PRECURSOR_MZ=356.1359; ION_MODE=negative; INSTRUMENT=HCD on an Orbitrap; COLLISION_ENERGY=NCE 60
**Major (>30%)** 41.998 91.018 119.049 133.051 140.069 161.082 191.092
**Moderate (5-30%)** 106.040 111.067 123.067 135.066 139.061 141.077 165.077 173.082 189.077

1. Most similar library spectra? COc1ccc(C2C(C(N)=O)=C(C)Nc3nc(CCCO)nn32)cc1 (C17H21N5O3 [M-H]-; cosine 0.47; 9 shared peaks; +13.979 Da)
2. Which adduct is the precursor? [M-H]-
3. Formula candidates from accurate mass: C15H21F2N5OS (-0.9 ppm), C17H19N5O4 (-1.5 ppm), C12H28ClN5OS2 (+2.2 ppm), C14H25F2NO5S (+2.9 ppm), C7H20ClF4N9O (+4.6 ppm); 32 CHNOPSFCl formulas within 5 ppm
4. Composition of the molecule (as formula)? C17H19N5O4
5. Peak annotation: 191.092 C9H11N4O-, 189.077 C9H9N4O-, 141.077 C5H9N4O-, 139.061 C5H7N4O-, 119.049 C8H7O-, 106.040 C5H4N3-, 91.018 C6H3O-, 41.998 CNO-
6. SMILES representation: CC1=C(C(N)=O)C(c2ccc3c(c2)OCO3)n2nc(CCCO)nc2N1
